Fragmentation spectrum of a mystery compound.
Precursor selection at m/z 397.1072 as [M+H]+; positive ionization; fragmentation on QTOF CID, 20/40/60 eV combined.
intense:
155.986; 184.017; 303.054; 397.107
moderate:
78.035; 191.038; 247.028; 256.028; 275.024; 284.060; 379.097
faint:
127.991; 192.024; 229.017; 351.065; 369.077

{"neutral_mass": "396.0989", "neutral_losses": "H2O (water) to 379.097", "formula": "C20H17ClN4O3", "smiles": "O(CC)c1ncc(C(=O)Nc2cccc(C(=O)Nc3ccccn3)c2)cc1Cl"}
